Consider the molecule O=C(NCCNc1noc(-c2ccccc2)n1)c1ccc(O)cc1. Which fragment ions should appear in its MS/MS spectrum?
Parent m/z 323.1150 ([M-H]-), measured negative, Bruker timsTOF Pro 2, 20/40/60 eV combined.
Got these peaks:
{93.0352, 239} C6H5O-
{108.0198, 22} C4H2N3O-
{118.0297, 66} C7H4NO-
{136.0401, 28} C7H6NO2-
{145.0409, 999} C8H5N2O-
{148.0407, 77} C8H6NO2-
{174.0674, 30} C9H8N3O-
{177.0659, 24} C9H9N2O2-
{186.0683, 22} C10H8N3O-
{203.0938, 339} C10H11N4O-
{323.1156, 408} C17H15N4O3-
CCS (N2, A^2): 187.1
